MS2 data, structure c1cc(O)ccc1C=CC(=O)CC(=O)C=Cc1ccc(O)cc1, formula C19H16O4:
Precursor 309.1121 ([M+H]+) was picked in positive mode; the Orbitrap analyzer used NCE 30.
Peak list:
**W, <5%** 107.049 [C7H7O+]	119.049 [C8H7O+]	121.065 [C8H9O+]	189.055 [C11H9O3+]
**M, 5-30%** 131.049 [C9H7O+]	225.092
**S, >30%** 147.044 [C9H7O2+]
